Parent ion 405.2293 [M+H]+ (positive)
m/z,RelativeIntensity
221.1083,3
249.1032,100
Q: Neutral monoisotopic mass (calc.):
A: 404.2212
Q: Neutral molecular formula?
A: C24H28N4O2
Q: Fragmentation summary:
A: 249.1032 C16H13N2O+
Q: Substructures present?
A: amide; benzene ring; piperidine; imidazole
Q: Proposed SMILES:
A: Cc1ccc(C)c(-n2cnc3cc(C(=O)N4CCCC(CCC(N)=O)C4)ccc32)c1
Q: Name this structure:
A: 3-{1-[1-(2,5-dimethylphenyl)-1H-1,3-benzodiazole-5-carbonyl]piperidin-3-yl}propanamide
Q: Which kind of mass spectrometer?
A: Bruker timsTOF Pro 2
Q: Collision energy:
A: 40 eV
Q: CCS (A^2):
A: 204.2
